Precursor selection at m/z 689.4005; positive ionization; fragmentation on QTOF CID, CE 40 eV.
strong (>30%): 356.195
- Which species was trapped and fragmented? [2M+Na]+
- What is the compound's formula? C18H27N3O3
- Calculate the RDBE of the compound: 7
